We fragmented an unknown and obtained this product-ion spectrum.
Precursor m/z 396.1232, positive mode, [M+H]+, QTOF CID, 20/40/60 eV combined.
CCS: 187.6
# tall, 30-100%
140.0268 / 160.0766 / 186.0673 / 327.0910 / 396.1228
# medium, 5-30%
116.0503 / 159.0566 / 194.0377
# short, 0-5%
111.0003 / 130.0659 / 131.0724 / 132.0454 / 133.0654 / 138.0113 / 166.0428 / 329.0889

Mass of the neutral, [M+H]+ basis: 396.1232 - 1.0073 = 395.1159 Da
Elemental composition C20H18ClN5O2 (+2.6 ppm, RDBE 14), picked from 149 formulas within 10 ppm.
Fragment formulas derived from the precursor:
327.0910 C18H16ClN2O2+, loss of C2H3N3
194.0377 C10H9ClNO+, loss of C10H10N4O
160.0766 C10H10NO+, loss of C10H9ClN4O
140.0268 C7H7ClN+, loss of C13H12N4O2
116.0503 C8H6N+, loss of C12H13ClN4O2
Pieces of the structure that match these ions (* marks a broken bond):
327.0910 *Cc1ccccc1C(=O)NC1CCN(c2cccc(Cl)c2)C1=O
194.0377 *C1CCN(c2cccc(Cl)c2)C1=O
160.0766 *c1cccc(N2CCC(*)C2=O)c1
140.0268 *CN(*)c1cccc(Cl)c1
Candidate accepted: O=C(NC1CCN(c2cccc(Cl)c2)C1=O)c1ccccc1Cn1cncn1, C20H18ClN5O2.
